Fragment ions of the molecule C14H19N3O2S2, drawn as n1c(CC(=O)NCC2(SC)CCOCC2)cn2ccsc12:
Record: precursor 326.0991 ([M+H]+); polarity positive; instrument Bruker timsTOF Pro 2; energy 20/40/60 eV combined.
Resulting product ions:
S, 30-100%: 97.065 [C6H9O+] 137.017 [C6H5N2S+] 278.096 [C13H16N3O2S+] 326.100 [C14H20N3O2S2+]
M, 5-30%: 111.002 115.058 [C6H11S+] 139.014 145.069 [C7H13OS+] 165.013 [C7H5N2OS+] 182.038 [C7H8N3OS+]
W, 0-5%: 79.054 [C6H7+] 280.093 [C13H18N3S2+]
CCS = 181.0
